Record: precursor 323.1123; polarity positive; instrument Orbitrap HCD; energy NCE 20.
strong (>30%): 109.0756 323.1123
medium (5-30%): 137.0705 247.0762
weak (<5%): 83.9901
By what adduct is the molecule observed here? [M+H]+. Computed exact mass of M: 322.1053. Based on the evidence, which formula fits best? C12H14F4N4O2. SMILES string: Cc1cc(C)n(CC(=O)N2N=C(C(F)F)CC2(O)C(F)F)n1. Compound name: 3,5-bis(difluoromethyl)-1-[(3,5-dimethyl-1H-pyrazol-1-yl)acetyl]-4,5-dihydro-1H-pyrazol-5-ol.
